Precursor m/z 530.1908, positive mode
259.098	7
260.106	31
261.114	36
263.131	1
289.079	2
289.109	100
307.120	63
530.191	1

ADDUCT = [M+H]+
FORMULA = C28H22F3N7O
GROUPS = amide; aniline nitrogen; benzene ring; pyridine; imidazole; pyrimidine; trifluoromethyl
NAME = Nilotinib
SMILES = Cc1cn(-c2cc(NC(=O)c3ccc(C)c(Nc4nccc(-c5cccnc5)n4)c3)cc(C(F)(F)F)c2)cn1
INSTRUMENT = Orbitrap ID-X
COLLISION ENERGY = NCE 45%
